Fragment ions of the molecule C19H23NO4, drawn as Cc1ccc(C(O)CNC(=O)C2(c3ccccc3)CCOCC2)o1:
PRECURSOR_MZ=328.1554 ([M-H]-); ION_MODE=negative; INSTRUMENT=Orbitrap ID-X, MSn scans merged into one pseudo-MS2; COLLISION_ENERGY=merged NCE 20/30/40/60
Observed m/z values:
246.1134 1.00 C14H16NO3-
84.0090 0.82 C3H2NO2-
328.1554 0.80 C19H22NO4-
161.0971 0.62 C11H13O-
166.0507 0.27 C8H8NO3-
159.0813 0.23 C11H11O-
41.9983 0.20 CNO-
138.0560 0.17 C7H8NO2-
83.0502 0.11 C5H7O-
70.0298 0.07 C3H4NO-
82.0298 0.06
96.0455 0.05 C5H6NO-
145.0654 0.04 C10H9O-
115.0547 0.04 C9H7-
81.0342 0.03 C5H5O-
41.0031 0.02 C2HO-
157.0657 0.02 C11H9O-
